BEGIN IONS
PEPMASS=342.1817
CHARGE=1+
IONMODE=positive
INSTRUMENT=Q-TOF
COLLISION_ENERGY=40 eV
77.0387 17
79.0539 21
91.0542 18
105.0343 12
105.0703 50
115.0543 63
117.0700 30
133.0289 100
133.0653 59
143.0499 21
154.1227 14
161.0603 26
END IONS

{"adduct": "[M+H]+", "formula": "C19H23N3O3", "smiles": "O=C(NC1CC(Cn2cccn2)CC1O)c1ccccc1OC1CC1"}
